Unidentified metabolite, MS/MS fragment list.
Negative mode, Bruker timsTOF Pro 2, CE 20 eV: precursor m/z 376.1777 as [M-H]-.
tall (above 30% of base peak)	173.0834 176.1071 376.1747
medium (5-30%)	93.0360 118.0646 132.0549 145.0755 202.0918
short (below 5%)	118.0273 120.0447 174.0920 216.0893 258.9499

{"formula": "C21H23N5O2", "smiles": "CC1(C)CC(NC(=O)Nc2ccn(Cc3ccncc3)n2)c2ccccc2O1"}
